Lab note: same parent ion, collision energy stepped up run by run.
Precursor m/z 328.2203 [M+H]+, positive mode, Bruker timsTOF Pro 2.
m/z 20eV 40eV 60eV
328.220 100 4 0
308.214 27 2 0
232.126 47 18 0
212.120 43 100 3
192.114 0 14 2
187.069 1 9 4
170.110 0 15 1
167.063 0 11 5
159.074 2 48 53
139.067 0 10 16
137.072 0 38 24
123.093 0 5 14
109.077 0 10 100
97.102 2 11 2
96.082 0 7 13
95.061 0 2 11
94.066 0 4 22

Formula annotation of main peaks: 308.214 C17H27FN3O+, 232.126 C10H16F2N3O+, 212.120 C10H15FN3O+, 192.114 C10H14N3O+, 167.063 C8H8FN2O+, 159.074 C7H9F2N2+, 137.072 C7H9N2O+, 97.102 C7H13+. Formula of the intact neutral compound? C17H27F2N3O. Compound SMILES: CCN(C(=O)Cc1c(C)nn(C(F)F)c1C)C1CCCCC1C.
